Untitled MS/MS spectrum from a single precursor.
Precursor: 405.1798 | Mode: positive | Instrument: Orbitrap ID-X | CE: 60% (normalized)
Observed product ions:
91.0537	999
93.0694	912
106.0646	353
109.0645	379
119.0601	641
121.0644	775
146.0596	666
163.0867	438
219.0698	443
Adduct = [M+H]+
Formula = C24H24N2O4
Smiles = Cc1ccc(OCC(=O)Nc2ccc(NC(=O)COc3ccc(C)cc3)cc2)cc1
